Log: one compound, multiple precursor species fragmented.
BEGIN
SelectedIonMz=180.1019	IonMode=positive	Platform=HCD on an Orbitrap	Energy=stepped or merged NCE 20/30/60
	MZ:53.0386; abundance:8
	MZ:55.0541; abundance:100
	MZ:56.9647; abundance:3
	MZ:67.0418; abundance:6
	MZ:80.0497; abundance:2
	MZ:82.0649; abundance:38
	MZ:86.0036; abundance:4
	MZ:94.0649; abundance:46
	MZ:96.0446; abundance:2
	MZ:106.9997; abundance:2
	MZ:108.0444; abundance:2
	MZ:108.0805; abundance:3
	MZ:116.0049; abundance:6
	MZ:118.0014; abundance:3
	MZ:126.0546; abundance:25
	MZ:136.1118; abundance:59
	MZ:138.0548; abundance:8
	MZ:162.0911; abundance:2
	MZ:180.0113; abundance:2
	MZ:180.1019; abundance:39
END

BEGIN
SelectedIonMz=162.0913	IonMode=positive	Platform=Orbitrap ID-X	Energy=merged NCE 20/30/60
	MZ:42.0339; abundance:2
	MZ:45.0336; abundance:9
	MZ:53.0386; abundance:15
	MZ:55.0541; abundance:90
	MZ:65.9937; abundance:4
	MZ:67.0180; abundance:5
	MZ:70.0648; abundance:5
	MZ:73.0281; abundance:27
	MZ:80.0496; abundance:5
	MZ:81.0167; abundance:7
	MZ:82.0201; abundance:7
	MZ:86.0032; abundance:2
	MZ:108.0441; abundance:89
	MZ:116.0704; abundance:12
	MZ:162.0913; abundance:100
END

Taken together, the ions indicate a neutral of 179.0946 from 180.1019 as [M+H]+; 179.0946 from 162.0913 as [M+H-H2O]+.
Formula: C10H13NO2
Fragments: from the [M+H-H2O]+ precursor, 108.0441 C6H6NO+, 80.0496 C5H6N+, 55.0541 C4H7+, 53.0386 C4H5+
Smiles: Cc1c(C(=O)O)ccn1CC1CC1
